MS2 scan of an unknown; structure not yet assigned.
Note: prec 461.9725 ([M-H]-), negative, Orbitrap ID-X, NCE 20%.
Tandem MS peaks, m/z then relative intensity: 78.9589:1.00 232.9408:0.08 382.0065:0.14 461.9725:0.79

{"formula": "C15H9ClF6NO5P", "smiles": "O=C(Nc1cc(C(F)(F)F)cc(C(F)(F)F)c1)c1cc(Cl)ccc1OP(=O)(O)O"}
